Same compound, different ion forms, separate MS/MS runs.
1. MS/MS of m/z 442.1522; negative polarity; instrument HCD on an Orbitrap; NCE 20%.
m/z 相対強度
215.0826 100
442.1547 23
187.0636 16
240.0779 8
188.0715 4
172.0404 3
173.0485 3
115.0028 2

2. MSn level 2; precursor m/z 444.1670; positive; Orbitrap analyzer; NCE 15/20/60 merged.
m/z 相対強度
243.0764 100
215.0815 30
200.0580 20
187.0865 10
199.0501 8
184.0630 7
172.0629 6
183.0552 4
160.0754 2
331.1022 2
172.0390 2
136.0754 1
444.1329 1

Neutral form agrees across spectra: 443.1595 from 442.1522 as [M-H]-, 443.1597 from 444.1670 as [M+H]+.
Give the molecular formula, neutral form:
C24H21N5O4
Key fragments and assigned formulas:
from the [M+H]+ precursor, 243.0764 C13H11N2O3+; 215.0815 C12H11N2O2+; 199.0501 C11H7N2O2+; 187.0865 C11H11N2O+; 183.0552 C11H7N2O+
Translate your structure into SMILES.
COc1ccccc1-c1ccc(=O)n(CC(=O)Nc2ccccc2-c2ccc(=O)n(C)n2)n1
